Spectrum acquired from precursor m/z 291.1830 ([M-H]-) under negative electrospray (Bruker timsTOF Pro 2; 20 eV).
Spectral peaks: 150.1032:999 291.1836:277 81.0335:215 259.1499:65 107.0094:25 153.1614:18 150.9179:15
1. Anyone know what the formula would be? C15H24N4O2
2. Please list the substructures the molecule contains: methoxy, urea, pyrazole
3. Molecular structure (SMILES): N(C(=O)NC1(COC)CCC1)c1cnn(C(C)C2CC2)c1
4. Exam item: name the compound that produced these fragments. 1-[1-(1-cyclopropylethyl)-1H-pyrazol-4-yl]-3-[1-(methoxymethyl)cyclobutyl]urea
